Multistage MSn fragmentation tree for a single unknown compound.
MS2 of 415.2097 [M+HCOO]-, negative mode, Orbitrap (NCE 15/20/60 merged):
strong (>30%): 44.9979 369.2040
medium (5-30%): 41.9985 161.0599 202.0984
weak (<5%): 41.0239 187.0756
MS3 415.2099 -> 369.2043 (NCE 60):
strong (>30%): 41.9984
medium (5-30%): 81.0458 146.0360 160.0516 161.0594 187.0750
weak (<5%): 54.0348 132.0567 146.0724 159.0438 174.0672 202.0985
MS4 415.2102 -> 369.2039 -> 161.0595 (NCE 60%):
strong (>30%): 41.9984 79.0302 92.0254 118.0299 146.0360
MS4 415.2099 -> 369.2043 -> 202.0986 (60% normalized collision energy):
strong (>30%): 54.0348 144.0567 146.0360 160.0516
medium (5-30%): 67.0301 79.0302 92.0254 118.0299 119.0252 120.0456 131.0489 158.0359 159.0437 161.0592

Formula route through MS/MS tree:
C20H27N6O4- -(CH2O2)-> C19H25N6O2- -(C11H18N3O)-> C8H7N3O-
C20H27N6O4- -(CH2O2)-> C19H25N6O2- -(C8H13N3O)-> C11H12N3O-
Which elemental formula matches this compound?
C19H26N6O2
Translate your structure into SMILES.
Cc1nn(C)c(C)c1CC(=O)NC1CC(=O)N(C2CC2)C1c1ccnn1C
